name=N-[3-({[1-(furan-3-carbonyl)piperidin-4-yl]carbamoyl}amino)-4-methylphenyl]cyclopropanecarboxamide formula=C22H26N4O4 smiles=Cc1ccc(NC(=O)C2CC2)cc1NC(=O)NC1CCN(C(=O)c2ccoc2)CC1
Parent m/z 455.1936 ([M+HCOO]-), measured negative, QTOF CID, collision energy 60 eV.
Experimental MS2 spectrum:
189.103:100 121.076:58 147.056:7 215.086:4 84.056:4 174.078:4 215.079:3 104.049:3 174.080:3
